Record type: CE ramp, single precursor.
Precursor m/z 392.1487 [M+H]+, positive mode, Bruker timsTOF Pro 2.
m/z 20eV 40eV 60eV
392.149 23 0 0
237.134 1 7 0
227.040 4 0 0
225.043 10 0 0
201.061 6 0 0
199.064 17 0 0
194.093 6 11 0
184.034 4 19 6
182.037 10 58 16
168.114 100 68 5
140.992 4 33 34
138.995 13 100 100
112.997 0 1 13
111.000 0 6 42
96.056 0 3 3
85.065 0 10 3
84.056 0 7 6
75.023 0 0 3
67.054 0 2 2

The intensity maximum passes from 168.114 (C8H14N3O+) at low energy to 138.995 (C7H4ClO+) at high energy.
1. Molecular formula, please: C18H22ClN5O3
2. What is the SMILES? O=C(NCCNC(=O)c1ccc(Cl)cc1)Nc1cnn(CC2CCCO2)c1
